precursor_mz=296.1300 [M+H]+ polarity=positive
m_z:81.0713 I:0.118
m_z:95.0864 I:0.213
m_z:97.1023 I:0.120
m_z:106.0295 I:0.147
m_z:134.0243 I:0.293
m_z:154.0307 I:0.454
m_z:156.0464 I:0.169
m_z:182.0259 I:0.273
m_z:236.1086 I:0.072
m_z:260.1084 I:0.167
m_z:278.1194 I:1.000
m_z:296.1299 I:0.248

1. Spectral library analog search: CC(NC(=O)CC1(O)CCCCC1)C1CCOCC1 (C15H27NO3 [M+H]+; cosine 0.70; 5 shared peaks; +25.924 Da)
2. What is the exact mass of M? 295.1220
3. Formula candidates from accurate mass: C15H18FNO4 (+2.5 ppm), C10H18F5NO3 (+6.9 ppm), C10H16F3N5O2 (-9.8 ppm); 27 CHNOPSFCl formulas within 10 ppm
4. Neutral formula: C15H18FNO4
5. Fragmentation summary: 278.1194 C15H17FNO3+, 182.0259 C8H5FNO3+, 154.0307 C7H5FNO2+
6. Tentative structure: O=C(O)c1cc(NC(=O)C(O)C2CCCCC2)ccc1F
7. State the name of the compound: 5-(2-cyclohexyl-2-hydroxyacetamido)-2-fluorobenzoic acid
8. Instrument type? Bruker timsTOF Pro 2
9. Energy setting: 20/40/60 eV combined
10. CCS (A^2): 173.1
